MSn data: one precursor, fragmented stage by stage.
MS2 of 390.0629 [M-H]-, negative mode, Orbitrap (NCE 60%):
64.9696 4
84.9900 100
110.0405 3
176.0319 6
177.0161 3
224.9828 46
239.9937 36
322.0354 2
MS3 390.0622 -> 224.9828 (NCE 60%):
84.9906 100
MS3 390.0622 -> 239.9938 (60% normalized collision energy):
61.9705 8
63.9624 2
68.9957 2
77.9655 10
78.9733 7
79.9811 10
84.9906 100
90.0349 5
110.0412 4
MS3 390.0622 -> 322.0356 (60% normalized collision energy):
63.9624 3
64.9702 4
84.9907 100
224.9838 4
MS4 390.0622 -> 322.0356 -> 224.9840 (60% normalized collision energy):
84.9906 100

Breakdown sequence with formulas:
C16H15F3NO5S- -(CH5FO2)-> C15H10F2NO3S-
- Neutral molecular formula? C16H16F3NO5S
- Candidate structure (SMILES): O=S(=O)(NCC(O)(c1ccco1)C1CC1)c1ccc(OC(F)(F)F)cc1
